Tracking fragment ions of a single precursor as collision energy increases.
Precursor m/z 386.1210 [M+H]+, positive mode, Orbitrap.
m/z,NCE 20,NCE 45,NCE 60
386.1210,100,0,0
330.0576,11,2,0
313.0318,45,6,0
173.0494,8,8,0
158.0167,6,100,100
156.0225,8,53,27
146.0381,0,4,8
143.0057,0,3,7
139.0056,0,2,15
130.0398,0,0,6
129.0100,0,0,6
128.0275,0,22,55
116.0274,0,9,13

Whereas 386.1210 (C16H22ClFN5OS+) is the most intense fragment under gentle conditions, 158.0167 (C7H6ClFN+) prevails under harsh ones.
{"fragments": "313.0318 C12H11ClFN4OS+, 158.0167 C7H6ClFN+, 156.0225 C5H6N3OS+, 116.0274 C3H6N3S+", "formula": "C16H21ClFN5OS", "smiles": "Cc1nnc(SCC(=O)NC(C)(C)C)n1NCc1c(F)cccc1Cl"}
